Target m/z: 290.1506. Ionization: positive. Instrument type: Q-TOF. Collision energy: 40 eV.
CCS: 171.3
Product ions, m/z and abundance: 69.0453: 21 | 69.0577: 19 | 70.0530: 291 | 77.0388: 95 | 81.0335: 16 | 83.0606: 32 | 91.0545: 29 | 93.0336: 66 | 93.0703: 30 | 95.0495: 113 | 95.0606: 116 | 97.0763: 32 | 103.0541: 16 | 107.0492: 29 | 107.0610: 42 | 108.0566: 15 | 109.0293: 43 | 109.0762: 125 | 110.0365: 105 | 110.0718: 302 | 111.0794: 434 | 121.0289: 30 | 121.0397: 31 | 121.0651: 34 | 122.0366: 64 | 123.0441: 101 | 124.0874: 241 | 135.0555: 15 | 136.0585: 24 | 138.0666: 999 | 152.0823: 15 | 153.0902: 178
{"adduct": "[M+H]+", "neutral_mass": "289.1426", "formula": "C15H19N3O3", "fragments": "153.0902 C9H13O2+, 138.0666 C6H8N3O+, 124.0874 C6H10N3+, 111.0794 C7H11O+, 110.0718 C5H8N3+", "rdbe": "8", "smiles": "CCOc1ccccc1OCC(=O)Nc1c(C)n[nH]c1C"}
